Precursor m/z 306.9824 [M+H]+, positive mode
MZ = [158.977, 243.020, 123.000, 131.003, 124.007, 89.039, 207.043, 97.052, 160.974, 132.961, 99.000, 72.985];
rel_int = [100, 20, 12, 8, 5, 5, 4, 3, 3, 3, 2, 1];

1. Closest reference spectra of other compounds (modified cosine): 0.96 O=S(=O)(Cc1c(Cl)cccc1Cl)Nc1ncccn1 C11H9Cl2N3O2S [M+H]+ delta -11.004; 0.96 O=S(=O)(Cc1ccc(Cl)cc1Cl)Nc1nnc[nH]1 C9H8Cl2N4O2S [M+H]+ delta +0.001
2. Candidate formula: C9H8Cl2N4O2S
3. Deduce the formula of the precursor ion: C9H9Cl2N4O2S+
4. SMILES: O=S(=O)(Cc1c(Cl)cccc1Cl)Nc1nnc[nH]1
5. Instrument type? Bruker timsTOF Pro 2
6. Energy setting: stepped 20/40/60 eV
7. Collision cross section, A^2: 157.9
